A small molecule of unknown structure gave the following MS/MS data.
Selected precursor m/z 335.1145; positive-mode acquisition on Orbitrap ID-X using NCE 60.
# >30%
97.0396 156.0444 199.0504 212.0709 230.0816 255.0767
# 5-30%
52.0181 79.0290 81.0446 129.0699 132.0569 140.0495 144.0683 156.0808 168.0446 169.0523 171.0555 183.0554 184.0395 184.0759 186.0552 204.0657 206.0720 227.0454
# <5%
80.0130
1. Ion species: [M+H]+
2. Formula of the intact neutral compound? C18H14N4O3
3. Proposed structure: O=C(Nc1cccc(-c2ccc3c(c2)OCCO3)n1)c1cnccn1
